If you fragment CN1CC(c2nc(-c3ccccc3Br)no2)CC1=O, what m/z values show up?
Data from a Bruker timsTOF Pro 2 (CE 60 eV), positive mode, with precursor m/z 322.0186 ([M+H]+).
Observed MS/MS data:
peaks = [(98.0605, 1.000, "C5H8NO+"), (70.0658, 0.436, "C4H8N+"), (154.9497, 0.198, "C6H4Br+"), (91.0424, 0.115), (118.0532, 0.108, "C7H6N2+"), (80.0502, 0.062, "C5H6N+"), (196.9714, 0.043, "C7H6BrN2+"), (169.9590, 0.037), (75.0234, 0.037, "C6H3+"), (76.0314, 0.036, "C6H4+"), (90.0345, 0.034), (68.0496, 0.032, "C4H6N+")]
Ion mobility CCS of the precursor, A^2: 166.5
